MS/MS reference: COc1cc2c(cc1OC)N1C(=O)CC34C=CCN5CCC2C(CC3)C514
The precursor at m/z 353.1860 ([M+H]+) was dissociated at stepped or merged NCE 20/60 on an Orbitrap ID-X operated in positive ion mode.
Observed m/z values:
strong (>30%): 353.1865 [C21H25N2O3+]
medium (5-30%): 132.0805 148.1119 118.0649
weak (<5%): 266.1175 [C17H16NO2+] 117.0572 158.0963 [C11H12N+] 120.0805 190.0862 161.0833 [C10H11NO+] 160.0755 [C10H10NO+] 192.1019 337.1548 [C20H21N2O3+]
